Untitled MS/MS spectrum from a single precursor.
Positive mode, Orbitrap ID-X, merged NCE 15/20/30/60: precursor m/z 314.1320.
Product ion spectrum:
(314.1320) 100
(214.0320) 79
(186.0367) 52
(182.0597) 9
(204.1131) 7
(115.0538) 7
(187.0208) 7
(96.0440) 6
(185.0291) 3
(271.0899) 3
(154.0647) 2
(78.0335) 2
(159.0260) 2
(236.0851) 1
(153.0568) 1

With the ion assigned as [M+H]+, the free molecule has mass 314.1320 - 1.0073 = 313.1247.
Against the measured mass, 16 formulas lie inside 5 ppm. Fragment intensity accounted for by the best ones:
C17H19N3OS -0.5 ppm, 100%
C11H18F3N3O4 -0.7 ppm, 84%
C9H21ClFN7S -1.4 ppm, 59%
C9H23N5O3S2 +1.6 ppm, 87%
C11H22Cl2FN5 +3.5 ppm, 39%
No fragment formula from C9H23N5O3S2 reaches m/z 204.1131, yet C17H19N3OS explains it as C11H14N3O+.
In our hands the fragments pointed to C17H19N3OS: -0.5 ppm, RDBE 10.
Fragment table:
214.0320 C12H8NOS+, loss of C5H12N2
204.1131 C11H14N3O+, loss of C6H6S
186.0367 C11H8NS+, loss of C6H12N2O
96.0440 C5H6NO+, loss of C12H14N2S
Each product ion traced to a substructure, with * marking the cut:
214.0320 *C(=O)c1cccnc1Sc1ccccc1
204.1131 *c1ncccc1C(=O)N1CCN(C)CC1
186.0367 *c1cccnc1Sc1ccccc1
In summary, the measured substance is CN1CCN(C(=O)c2cccnc2Sc2ccccc2)CC1, of composition C17H19N3OS.
